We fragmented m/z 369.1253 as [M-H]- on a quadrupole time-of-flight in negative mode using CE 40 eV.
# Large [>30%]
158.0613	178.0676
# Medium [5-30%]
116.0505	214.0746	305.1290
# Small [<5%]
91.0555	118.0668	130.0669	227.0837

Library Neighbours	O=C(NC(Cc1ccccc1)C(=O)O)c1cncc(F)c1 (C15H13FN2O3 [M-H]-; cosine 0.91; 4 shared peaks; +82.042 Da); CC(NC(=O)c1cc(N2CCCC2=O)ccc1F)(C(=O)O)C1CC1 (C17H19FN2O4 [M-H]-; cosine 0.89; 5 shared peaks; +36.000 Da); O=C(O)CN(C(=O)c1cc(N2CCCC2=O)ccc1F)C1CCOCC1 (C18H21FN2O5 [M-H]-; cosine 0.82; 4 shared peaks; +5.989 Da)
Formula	C20H19FN2O4
Fragments	214.0746 C12H10N2O2-; 178.0676 C10H9FNO-; 158.0613 C10H8NO-
Groups	carboxylic acid; amide; lactam; benzene ring; aryl fluoride
Name	(2S)-2-{[2-fluoro-5-(2-oxopyrrolidin-1-yl)phenyl]formamido}-3-phenylpropanoic acid
Smiles	O=C(NC(Cc1ccccc1)C(=O)O)c1cc(N2CCCC2=O)ccc1F
